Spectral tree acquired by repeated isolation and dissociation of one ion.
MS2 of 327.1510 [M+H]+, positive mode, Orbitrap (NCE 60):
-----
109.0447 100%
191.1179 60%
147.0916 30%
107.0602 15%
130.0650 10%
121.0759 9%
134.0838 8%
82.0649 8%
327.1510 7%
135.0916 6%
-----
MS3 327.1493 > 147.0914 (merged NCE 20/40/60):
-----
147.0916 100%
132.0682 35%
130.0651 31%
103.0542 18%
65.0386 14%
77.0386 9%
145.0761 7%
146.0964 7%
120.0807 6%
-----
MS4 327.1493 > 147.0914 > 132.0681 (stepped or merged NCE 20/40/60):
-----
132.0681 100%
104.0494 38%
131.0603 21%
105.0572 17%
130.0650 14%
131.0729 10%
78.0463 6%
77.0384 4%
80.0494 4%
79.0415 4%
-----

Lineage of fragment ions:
C19H20FN2O2+ -(C10H9FO2)-> C9H11N2+ -(CH3)-> C8H8N2+
formula: C19H19FN2O2
smiles: O=C(Cc1ccc(F)cc1)Nc1ccc(N2CCCCC2=O)cc1
